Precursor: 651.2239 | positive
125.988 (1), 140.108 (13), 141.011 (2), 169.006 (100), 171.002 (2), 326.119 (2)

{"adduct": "[2M+H]+", "formula": "C16H20ClNO4", "rdbe": "7", "name": "3-[1-(4-chloro-3-methoxybenzoyl)piperidin-2-yl]propanoic acid", "smiles": "C(CC(=O)O)C1CCCCN1C(=O)c1ccc(Cl)c(OC)c1", "instrument": "Bruker timsTOF Pro 2", "collision_energy": "60 eV", "ccs": "238.8"}
